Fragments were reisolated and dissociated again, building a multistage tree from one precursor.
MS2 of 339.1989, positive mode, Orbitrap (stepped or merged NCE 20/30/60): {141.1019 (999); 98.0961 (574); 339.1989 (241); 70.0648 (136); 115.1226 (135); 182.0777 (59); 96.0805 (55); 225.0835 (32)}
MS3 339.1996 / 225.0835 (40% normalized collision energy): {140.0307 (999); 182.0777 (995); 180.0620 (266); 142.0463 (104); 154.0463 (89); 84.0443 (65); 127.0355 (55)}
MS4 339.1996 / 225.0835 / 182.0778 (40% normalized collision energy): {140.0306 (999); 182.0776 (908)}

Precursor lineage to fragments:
C17H25F2N4O+, minus C6H14N2 gives C11H11F2N2O+, minus CHNO gives C10H10F2N+
ADDUCT	[M+H]+
FORMULA	C17H24F2N4O
SMILES	CN1CCCC1CNC(=O)NC1CCN(c2ccc(F)cc2F)C1
